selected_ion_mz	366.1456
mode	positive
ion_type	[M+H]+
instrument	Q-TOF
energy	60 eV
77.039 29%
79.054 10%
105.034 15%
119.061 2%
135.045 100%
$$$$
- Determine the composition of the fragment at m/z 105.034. C7H5O+
- Diagnostic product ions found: 135.045 = methylenedioxybenzyl or methoxybenzoyl, 77.039 = phenyl
- What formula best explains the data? C20H19N3O4
- Note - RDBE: 13
- Best-matching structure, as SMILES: O=C(CCCc1nc(-c2ccccc2)no1)NCc1ccc2c(c1)OCO2
- Compound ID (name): N-[(1,3-dioxaindan-5-yl)methyl]-4-(3-phenyl-1,2,4-oxadiazol-5-yl)butanamide
